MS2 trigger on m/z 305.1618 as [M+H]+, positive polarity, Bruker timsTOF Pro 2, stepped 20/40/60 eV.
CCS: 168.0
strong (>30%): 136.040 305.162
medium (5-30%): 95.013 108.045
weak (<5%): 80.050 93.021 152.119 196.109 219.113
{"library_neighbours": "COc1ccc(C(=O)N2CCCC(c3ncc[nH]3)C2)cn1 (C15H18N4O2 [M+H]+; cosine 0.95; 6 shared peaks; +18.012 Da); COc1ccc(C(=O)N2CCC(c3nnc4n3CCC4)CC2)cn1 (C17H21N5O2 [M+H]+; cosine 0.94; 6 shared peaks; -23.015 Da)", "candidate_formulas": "C15H20N4O3 (+3.2 ppm), C9H22F2N4O5 (-4.3 ppm), C15H20F4N2 (-5.7 ppm), C11H24F3N2O2P (+5.8 ppm); 22 CHNOPSFCl formulas within 10 ppm", "formula": "C15H20N4O3", "groups": "amide, methoxy, urea, pyridine, piperidine", "smiles": "COc1ccc(C(=O)N2CCCC(N3CCNC3=O)C2)cn1"}
